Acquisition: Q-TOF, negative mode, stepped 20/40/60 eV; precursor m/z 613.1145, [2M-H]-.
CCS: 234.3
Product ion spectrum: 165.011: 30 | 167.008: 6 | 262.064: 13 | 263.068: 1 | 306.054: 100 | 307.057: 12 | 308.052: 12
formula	C15H14ClNO4
groups	carboxylic acid; amide; benzene ring; pyrrolidine; aryl chloride
smiles	O=C(O)C1CCN(C(=O)C2=Cc3cc(Cl)ccc3OC2)C1
name	1-(6-chloro-2H-chromene-3-carbonyl)pyrrolidine-3-carboxylic acid
